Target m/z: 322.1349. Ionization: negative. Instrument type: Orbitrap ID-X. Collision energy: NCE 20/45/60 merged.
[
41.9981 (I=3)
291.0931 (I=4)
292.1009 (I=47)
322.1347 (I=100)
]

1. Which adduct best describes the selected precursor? [M-H]-
2. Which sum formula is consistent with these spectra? C19H18FN3O
3. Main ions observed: 292.1009 C18H13FN2O-, 291.0931 C18H12FN2O-, 41.9981 CNO-
